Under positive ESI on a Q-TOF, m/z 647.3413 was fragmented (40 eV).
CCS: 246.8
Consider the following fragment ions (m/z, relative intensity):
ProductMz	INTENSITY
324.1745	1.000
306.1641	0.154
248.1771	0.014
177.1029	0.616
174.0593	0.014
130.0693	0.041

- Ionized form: [2M+H]+
- Which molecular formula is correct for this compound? C16H25N3O2S
- Fragment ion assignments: 306.1641 C16H24N3OS+, 177.1029 C10H13N2O+, 130.0693 C6H12NS+
- Which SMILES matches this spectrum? CC1CN(C(=O)c2cnn(CC3CCCC3)c2)CCS(=O)C1
